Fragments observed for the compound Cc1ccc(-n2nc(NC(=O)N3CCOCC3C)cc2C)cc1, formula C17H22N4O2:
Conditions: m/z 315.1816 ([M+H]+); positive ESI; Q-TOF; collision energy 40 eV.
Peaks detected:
102.092; 11.5 C5H12NO+ | 131.074; 7.1 | 144.082; 8.6 | 145.077; 23.0 | 146.097; 10.3 | 171.092; 9.2 C11H11N2+ | 174.067; 10.1 C9H8N3O+ | 214.098; 100.0 C12H12N3O+
